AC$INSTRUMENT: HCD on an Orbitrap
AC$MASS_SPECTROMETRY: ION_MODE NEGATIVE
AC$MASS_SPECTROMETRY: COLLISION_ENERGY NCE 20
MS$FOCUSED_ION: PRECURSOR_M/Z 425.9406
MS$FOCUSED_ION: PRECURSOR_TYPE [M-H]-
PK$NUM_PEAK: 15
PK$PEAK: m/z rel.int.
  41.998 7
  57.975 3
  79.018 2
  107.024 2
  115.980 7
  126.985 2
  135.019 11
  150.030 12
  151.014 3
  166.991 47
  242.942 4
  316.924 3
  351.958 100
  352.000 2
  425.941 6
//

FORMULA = C14H10IN3O3S
SMILES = O=C(CSc1nnc(-c2ccco2)o1)Nc1ccc(I)cc1
NAME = 2-{[5-(2-furyl)-1,3,4-oxadiazol-2-yl]sulfanyl}-N-(4-iodophenyl)acetamide
